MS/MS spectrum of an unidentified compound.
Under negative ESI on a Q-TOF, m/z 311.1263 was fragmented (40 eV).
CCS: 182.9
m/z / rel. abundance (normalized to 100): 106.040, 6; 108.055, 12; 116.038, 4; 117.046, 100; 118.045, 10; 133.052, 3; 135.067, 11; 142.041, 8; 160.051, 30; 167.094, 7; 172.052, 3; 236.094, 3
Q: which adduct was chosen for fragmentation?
[M-H]-
What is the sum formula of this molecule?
C15H16N6O2
Top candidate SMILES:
COC1CC(c2ncn[nH]2)N(C(=O)c2cc3cnccc3[nH]2)C1
